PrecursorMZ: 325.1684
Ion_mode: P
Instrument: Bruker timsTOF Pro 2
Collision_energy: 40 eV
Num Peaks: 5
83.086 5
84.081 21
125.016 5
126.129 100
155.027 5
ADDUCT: [M+H]+
FORMULA: C17H25ClN2O2
SMILES: COc1ccc(Cl)cc1CNC(=O)CN1CCC(C)C(C)C1
